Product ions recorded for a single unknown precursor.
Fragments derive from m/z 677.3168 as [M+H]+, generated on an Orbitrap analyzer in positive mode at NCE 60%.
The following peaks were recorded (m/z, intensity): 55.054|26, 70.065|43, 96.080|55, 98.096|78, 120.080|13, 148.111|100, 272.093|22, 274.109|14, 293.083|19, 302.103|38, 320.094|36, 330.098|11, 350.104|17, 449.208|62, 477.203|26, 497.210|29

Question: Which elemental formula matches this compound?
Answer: C35H39F3N8O3
Question: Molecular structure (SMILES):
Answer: CCc1cccc(CC)c1NC(=O)c1nn(C)c2c1CCc1cnc(Nc3ccc(C(=O)NC4CCN(C)CC4)cc3OC(F)(F)F)nc1-2
Question: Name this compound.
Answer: NMS-P715
